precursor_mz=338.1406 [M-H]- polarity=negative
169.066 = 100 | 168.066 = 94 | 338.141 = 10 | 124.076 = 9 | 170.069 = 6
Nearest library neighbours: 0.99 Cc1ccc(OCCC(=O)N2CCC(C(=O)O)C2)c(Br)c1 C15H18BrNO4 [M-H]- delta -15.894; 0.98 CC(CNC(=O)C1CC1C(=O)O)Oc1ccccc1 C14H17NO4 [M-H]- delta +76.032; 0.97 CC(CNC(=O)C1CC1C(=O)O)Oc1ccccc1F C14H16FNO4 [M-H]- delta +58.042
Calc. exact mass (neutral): 339.1471
Neutral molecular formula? C20H21NO4
What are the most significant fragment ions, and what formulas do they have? 169.066 C12H9O-, 168.066 C8H10NO3-, 124.076 C7H10NO-
Give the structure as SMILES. O=C(O)C1CCN(C(=O)CCOc2ccccc2-c2ccccc2)C1
MS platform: Bruker timsTOF Pro 2
CE: 20 eV
Collision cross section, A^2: 186.9
